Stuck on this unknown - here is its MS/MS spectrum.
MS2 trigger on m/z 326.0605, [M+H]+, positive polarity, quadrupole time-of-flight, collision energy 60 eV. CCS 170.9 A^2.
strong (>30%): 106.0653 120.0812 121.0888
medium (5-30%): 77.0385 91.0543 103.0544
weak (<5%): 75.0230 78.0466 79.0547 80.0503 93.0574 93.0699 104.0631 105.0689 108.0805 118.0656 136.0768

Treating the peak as [M+H]+ leaves a neutral of 326.0605 - 1.0073 = 325.0532 Da.
Accurate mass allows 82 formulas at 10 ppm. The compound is C15H16ClNO3S (-2.2 ppm, 8 rings plus double bonds).
Main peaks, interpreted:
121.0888 C8H11N+, loss of C7H6ClO3S
120.0812 C8H10N+, loss of C7H7ClO3S
106.0653 C7H8N+, loss of C8H9ClO3S
103.0544 C8H7+, loss of C7H10ClNO3S
91.0543 C7H7+, loss of C8H10ClNO3S
79.0547 C6H7+, loss of C9H10ClNO3S
77.0385 C6H5+, loss of C9H12ClNO3S; phenyl
Bond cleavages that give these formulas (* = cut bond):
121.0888 *Nc1cccc(C)c1C
120.0812 *Nc1cccc(C)c1C
103.0544 *c1cccc(C)c1C
What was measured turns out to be c1cc(Cl)cc(S(=O)(=O)Nc2cccc(C)c2C)c1OC, i.e. C15H16ClNO3S.
